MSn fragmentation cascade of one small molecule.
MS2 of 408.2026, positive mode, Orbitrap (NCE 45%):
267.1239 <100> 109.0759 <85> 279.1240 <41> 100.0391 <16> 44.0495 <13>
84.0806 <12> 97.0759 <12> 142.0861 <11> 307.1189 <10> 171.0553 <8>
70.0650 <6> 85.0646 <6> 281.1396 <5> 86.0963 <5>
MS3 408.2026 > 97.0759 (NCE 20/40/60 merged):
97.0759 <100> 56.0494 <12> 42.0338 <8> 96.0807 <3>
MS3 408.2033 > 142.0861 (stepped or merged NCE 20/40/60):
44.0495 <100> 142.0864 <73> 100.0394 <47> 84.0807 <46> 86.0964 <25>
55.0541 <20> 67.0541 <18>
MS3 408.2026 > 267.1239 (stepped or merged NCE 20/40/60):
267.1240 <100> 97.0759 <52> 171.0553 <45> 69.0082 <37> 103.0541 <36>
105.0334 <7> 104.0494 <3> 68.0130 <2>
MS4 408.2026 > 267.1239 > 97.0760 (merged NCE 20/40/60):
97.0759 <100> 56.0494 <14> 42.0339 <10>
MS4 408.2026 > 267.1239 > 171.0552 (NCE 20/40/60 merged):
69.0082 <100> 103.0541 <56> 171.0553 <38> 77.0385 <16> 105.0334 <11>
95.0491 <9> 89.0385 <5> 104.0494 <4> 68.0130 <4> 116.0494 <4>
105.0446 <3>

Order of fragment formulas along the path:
C22H26N5O3+ -(C17H17N3O3)-> C5H9N2+
C22H26N5O3+ -(C15H14N4O)-> C7H12NO2+
C22H26N5O3+ -(C7H11NO2)-> C15H15N4O+ -(C10H6N2O)-> C5H9N2+
C22H26N5O3+ -(C7H11NO2)-> C15H15N4O+ -(C5H8N2)-> C10H7N2O+
1. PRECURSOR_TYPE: [M+H]+
2. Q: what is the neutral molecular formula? C22H25N5O3
3. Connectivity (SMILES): Cc1cc(C)n(-c2nc(-c3ccccc3)cc(=O)n2CC(=O)NCC2CCCO2)n1
